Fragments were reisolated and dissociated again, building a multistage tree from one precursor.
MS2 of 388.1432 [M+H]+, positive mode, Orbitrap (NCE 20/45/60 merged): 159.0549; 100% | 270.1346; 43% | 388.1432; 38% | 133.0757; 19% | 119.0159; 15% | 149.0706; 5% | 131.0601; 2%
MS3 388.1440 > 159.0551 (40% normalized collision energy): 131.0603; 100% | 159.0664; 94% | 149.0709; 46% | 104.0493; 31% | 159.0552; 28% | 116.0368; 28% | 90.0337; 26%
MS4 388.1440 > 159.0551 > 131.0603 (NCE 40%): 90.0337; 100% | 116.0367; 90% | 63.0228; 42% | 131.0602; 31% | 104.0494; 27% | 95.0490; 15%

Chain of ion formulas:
C18H22N5O3S+ -(C9H15N3O2S)-> C9H7N2O+ -(CO)-> C8H7N2+
FORMULA	C18H21N5O3S
SMILES	Cc1nn(C2CCS(=O)(=O)C2)c(C)c1NC(=O)c1ccc2c(c1)ncn2C
